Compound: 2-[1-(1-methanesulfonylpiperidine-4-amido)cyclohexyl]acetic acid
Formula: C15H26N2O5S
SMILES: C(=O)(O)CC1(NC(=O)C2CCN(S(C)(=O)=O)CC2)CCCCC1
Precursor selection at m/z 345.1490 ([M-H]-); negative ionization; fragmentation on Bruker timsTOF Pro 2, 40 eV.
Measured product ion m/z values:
78.9727 / 0.05
78.9860 / 0.24
78.9894 / 0.03
93.9968 / 0.59
127.0890 / 0.03
156.1030 / 0.40
162.0598 / 0.39
205.0658 / 1.00
267.1711 / 0.03
345.1498 / 0.06
Collision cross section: 180.8
